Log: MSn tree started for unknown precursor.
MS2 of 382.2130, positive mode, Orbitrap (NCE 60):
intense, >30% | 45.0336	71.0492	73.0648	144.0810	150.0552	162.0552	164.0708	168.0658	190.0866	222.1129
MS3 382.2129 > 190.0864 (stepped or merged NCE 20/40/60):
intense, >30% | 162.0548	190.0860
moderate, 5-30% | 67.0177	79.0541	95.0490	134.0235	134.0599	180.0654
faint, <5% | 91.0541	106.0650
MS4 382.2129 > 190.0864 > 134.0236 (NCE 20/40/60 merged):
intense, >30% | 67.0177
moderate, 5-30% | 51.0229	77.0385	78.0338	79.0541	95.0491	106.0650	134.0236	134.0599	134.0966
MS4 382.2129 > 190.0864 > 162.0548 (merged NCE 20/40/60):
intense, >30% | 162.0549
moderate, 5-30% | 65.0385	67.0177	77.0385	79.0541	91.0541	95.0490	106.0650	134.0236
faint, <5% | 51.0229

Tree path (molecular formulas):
C22H28N3O3+ -(C11H16N2O)-> C11H12NO2+ -(C4H8)-> C7H4NO2+
C22H28N3O3+ -(C11H16N2O)-> C11H12NO2+ -(C2H4)-> C9H8NO2+
1. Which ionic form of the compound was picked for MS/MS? [M+H]+
2. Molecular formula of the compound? C22H27N3O3
3. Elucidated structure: Cc1cc(C)n(CCCOC)c(=O)c1C(=O)NCCc1c[nH]c2ccccc12
